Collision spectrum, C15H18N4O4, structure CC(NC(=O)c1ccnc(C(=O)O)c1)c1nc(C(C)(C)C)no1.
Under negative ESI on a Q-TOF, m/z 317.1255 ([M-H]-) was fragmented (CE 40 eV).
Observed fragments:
78.0353; 74
103.0307; 9
110.0364; 24
111.0197; 15
119.0247; 50
120.0443; 24
121.0409; 33
122.0245; 23
132.0328; 60
145.0402; 9
146.0485; 15
147.0564; 100
172.0522; 13
174.0437; 36
175.0394; 53
190.0627; 35
CCS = 182.8
